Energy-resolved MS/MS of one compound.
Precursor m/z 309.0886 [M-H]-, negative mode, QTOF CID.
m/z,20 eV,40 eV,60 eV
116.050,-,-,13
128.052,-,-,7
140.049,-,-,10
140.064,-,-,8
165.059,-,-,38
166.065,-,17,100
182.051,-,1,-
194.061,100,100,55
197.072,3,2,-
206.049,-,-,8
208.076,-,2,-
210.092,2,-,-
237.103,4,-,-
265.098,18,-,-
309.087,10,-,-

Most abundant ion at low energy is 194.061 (C13H8NO-); at high energy it is 166.065 (C12H8N-).
FRAGMENTS	265.098 C16H13N2O2-, 194.061 C13H8NO-, 166.065 C12H8N-, 165.059 C12H7N-
FORMULA	C17H14N2O4
NAME	(2R)-2-{[2-(furan-2-yl)quinolin-4-yl]formamido}propanoic acid
SMILES	CC(NC(=O)c1cc(-c2ccco2)nc2ccccc12)C(=O)O
